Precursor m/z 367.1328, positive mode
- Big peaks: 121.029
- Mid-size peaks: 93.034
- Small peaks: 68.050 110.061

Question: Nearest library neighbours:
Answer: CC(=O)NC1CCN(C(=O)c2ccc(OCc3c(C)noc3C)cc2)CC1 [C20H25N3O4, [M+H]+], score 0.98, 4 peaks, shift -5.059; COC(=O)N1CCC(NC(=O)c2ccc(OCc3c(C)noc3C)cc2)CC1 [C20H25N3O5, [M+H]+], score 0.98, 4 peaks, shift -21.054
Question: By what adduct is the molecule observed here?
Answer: [M+H]+
Question: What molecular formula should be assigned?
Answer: C17H22N2O5S
Question: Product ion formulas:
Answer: 121.029 C7H5O2+, 110.061 C6H8NO+, 93.034 C6H5O+
Question: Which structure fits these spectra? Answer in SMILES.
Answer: Cc1noc(C)c1COc1ccc(C(=O)NCCCS(C)(=O)=O)cc1
Question: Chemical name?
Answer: 4-[(3,5-dimethyl-1,2-oxazol-4-yl)methoxy]-N-(3-methanesulfonylpropyl)benzamide
Question: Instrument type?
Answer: Bruker timsTOF Pro 2
Question: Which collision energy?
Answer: 60 eV
Question: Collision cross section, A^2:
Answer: 191.4
